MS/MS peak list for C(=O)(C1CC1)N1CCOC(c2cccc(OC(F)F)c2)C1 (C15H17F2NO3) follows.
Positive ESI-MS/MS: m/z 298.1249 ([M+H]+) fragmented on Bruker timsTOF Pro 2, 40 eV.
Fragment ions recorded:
{"ions": [[69.034,100],[72.046,31],[91.055,40],[113.060,63],[117.071,38],[118.066,44],[119.050,27],[127.055,38],[144.081,40],[145.065,60],[157.046,37],[162.092,70],[185.065,40],[190.087,46],[212.088,34],[230.099,94]]}
CCS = 165.5
